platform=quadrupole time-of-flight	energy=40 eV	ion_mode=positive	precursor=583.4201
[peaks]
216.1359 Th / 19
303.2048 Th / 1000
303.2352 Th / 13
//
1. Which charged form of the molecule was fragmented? [2M+Na]+
2. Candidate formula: C16H28N2O2
3. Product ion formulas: 303.2048 C16H28N2NaO2+
4. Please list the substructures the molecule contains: amide, alcohol, tertiary amine, piperidine
5. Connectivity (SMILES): CN(C)C(=O)CC1(O)CCCN(CC2=CCCCC2)C1
